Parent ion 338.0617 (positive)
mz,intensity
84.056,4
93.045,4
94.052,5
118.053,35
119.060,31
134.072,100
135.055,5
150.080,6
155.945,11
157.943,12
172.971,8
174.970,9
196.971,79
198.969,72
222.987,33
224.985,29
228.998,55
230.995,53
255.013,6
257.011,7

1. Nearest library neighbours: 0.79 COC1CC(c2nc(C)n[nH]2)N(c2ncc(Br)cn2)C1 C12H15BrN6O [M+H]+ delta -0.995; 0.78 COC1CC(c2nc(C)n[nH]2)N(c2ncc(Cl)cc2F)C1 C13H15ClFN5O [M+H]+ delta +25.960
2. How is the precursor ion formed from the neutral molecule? [M+H]+
3. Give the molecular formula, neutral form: C13H16BrN5O
4. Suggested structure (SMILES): COC1CC(c2nc(C)n[nH]2)N(c2ncccc2Br)C1
5. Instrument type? Bruker timsTOF Pro 2
6. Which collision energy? 40 eV
7. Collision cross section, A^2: 163.9
